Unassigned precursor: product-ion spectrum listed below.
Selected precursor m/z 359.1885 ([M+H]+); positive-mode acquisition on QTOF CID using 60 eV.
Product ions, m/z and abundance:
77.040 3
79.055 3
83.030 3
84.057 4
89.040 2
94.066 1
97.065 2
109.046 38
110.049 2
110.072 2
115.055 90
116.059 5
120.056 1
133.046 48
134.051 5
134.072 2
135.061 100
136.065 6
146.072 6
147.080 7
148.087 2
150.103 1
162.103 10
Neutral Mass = 358.1805
Precursor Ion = C19H24FN4O2+
Fragments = 135.061 C9H8F+; 133.046 C9H6F+; 109.046 C7H6F+
Diagnostic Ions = 109.046 = fluorobenzyl
Formula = C19H23FN4O2
Rdbe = 10
Groups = amide; alcohol; benzene ring; aryl fluoride
Smiles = n1cn(C)c(C2CC(O)C(CNC(=O)C3(c4ccc(F)cc4)CC3)C2)n1
